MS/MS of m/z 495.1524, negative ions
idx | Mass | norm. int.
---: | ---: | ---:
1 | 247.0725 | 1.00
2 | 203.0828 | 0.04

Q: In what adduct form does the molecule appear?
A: [2M-H]-
Q: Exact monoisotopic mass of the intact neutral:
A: 248.0797
Q: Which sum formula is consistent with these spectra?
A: C12H12N2O4
Q: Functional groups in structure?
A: carboxylic acid; amide; furan
Q: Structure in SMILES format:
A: N(Cc1cc(C(=O)O)c(C)o1)C(=O)c1ccc[nH]1
Q: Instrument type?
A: Bruker timsTOF Pro 2
Q: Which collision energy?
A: 20 eV
Q: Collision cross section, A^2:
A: 210.4
